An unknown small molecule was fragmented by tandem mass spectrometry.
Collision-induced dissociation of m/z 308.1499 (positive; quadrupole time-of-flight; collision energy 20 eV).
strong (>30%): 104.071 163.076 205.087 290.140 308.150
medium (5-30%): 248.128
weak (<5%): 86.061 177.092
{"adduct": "[M+H]+", "formula": "C16H21NO5", "groups": "carboxylic acid, amide, benzene ring", "name": "3-[3-(3,4-dihydro-2H-1,5-benzodioxepin-7-yl)-N-methylpropanamido]propanoic acid", "smiles": "C(=O)(CCc1ccc2c(c1)OCCCO2)N(C)CCC(=O)O"}
